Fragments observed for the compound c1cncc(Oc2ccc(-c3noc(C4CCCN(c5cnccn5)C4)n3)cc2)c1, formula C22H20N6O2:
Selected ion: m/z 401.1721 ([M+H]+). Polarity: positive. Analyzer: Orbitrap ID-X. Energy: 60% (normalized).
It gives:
212.0821 <21> 172.0871 <9> 162.1026 <100> 134.0713 <68> 122.0713 <10> 108.0556 <62> 97.0396 <20> 67.0542 <17>
